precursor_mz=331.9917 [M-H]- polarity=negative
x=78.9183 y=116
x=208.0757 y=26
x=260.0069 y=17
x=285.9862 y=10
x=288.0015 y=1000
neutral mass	333.0001
formula	C15H12BrNO3
precursor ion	C15H11BrNO3-
class	Benzophenones
smiles	Nc1c(CC(=O)O)cccc1C(=O)c1ccc(Br)cc1
name	Bromfenac
instrument	Orbitrap ID-X
collision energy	NCE 15%
